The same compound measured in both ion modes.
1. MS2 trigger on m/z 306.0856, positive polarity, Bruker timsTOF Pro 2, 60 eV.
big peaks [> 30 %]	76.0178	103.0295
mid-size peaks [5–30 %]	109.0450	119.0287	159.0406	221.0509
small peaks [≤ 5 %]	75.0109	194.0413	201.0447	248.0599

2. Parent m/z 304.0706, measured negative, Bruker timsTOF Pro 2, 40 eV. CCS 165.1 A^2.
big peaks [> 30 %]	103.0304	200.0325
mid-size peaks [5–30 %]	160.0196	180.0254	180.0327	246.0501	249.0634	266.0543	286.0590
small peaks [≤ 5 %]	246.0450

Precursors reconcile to 305.0783 from 306.0856 as [M+H]+, 305.0779 from 304.0706 as [M-H]-.
Molecular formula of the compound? C15H10F3N3O
Top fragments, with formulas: from the [M+H]+ precursor, 159.0406 C8H6F3+; 119.0287 C8H4F+; 103.0295 C6H3N2+; 76.0178 C5H2N+
Translate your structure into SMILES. c1nc(C(=O)Nc2cccc(C(F)(F)F)c2C)ccc1C#N
